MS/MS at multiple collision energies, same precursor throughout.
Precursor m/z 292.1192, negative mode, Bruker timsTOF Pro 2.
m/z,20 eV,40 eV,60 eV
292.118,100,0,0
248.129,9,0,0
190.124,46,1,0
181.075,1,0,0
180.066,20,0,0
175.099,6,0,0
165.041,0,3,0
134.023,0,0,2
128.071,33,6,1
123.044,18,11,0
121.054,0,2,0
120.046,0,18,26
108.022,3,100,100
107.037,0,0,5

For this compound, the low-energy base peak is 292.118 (C15H18NO5-) and the high-energy base peak is 108.022 (C6H4O2-).
- Ion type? [M-H]-
- Major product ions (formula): 190.124 C12H16NO-; 180.066 C9H10NO3-; 128.071 C6H10NO2-; 123.044 C7H7O2-; 120.046 C7H6NO-; 108.022 C6H4O2-
- Chemical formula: C15H19NO5
- Proposed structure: COc1ccc(OCC(=O)N2CCCC(C(=O)O)C2)cc1
- Name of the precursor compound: 1-[2-(4-methoxyphenoxy)acetyl]piperidine-3-carboxylic acid
